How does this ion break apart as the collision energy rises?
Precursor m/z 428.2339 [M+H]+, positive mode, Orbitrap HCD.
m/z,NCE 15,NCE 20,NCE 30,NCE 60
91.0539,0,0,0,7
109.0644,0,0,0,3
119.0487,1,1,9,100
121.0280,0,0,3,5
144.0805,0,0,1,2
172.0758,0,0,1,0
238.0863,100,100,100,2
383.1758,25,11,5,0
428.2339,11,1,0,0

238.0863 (C15H12NO2+) is most intense at low collision energy but is overtaken by 119.0487 (C8H7O+) at high collision energy.
Q: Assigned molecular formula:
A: C27H29N3O2
Q: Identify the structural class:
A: Anilides
Q: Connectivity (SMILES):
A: c1(NC(=O)c2ccccc2C)ccc(C(=O)N2CCCC(N(C)C)c3ccccc32)cc1
Q: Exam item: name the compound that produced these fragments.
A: Mozavaptan
